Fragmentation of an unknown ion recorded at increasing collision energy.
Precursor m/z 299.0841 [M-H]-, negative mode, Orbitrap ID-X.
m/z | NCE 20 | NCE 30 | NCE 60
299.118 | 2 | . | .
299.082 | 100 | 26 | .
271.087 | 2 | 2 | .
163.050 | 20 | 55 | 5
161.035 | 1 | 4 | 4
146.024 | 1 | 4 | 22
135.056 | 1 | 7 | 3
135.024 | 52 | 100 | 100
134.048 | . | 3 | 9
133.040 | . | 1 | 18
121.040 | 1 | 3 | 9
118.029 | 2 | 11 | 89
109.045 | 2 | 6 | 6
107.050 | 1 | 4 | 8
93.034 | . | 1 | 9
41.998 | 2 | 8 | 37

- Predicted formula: C16H13FN2O3
- Give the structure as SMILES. O=C(Cc1ccc(F)cc1)NN=Cc1ccc2c(c1)OCO2
